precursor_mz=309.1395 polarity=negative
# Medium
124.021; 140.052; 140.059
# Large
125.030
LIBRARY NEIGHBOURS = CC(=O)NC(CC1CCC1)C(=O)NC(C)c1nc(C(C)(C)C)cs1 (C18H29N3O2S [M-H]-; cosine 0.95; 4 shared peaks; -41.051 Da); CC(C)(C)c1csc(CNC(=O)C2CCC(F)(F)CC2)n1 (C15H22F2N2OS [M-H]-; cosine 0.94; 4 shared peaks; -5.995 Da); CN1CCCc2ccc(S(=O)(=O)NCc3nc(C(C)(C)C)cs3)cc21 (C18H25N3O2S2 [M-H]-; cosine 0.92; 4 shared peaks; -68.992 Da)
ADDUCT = [M-H]-
NEUTRAL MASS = 310.1463
CANDIDATE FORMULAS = C14H22N4O2S (+1.4 ppm), C12H27N2O3PS (-3.9 ppm), C21H23Cl (-6.6 ppm), C15H23N2O3P (+6.9 ppm); 28 CHNOPSFCl formulas within 10 ppm
FORMULA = C14H22N4O2S
FRAGMENTS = 140.059 C6H8N2O2-; 140.052 C7H10NS-; 125.030 C6H7NS-; 124.021 C6H6NS-
SMILES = O=C(NCc1nc(C(C)(C)C)cs1)N1CC(=O)NC(C)C1
INSTRUMENT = Bruker timsTOF Pro 2
COLLISION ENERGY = 60 eV
CCS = 183.9
